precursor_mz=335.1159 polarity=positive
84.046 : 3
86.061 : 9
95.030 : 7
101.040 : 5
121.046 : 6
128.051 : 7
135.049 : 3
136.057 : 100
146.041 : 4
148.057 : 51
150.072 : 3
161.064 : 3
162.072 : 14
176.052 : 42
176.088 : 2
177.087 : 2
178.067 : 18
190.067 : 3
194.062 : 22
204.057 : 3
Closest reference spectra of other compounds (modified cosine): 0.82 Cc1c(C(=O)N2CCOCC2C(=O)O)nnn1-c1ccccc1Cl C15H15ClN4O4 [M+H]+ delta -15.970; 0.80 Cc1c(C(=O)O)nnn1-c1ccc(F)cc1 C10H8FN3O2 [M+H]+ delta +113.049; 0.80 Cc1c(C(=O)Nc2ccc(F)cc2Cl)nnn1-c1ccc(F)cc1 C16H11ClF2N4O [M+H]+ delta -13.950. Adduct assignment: [M+H]+. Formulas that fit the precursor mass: C10H18F4N4O2S (-0.1 ppm), C15H15FN4O4 (+2.7 ppm), C13H23N2O4PS (-9.0 ppm); 79 CHNOPSFCl formulas within 10 ppm. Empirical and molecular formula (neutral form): C15H15FN4O4. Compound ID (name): 4-[1-(4-fluorophenyl)-5-methyl-1H-1,2,3-triazole-4-carbonyl]morpholine-3-carboxylic acid. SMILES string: Cc1c(C(=O)N2CCOCC2C(=O)O)nnn1-c1ccc(F)cc1. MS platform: Bruker timsTOF Pro 2. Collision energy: 40 eV. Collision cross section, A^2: 175.6.
